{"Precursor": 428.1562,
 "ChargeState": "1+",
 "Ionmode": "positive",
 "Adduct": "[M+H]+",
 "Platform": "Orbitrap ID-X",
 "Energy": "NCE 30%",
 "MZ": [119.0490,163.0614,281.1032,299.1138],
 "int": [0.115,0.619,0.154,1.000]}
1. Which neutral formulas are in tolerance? C18H23F2N5O3S (-0.1 ppm), C20H21N5O6 (-0.6 ppm), C16H25F3N3O5P (+1.2 ppm), C15H27ClF5N3OS (+1.3 ppm); 87 CHNOPSFCl formulas within 5 ppm
2. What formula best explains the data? C20H21N5O6
3. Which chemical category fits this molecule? Organic acids and derivatives > Carboxylic acids and derivatives > Amino acids, peptides, and analogues
4. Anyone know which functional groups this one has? carboxylic acid; amide; benzene ring; pyrimidine
5. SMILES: Nc1nc(=O)c2c(CCc3ccc(C(=O)NC(CCC(=O)O)C(=O)O)cc3)c[nH]c2[nH]1
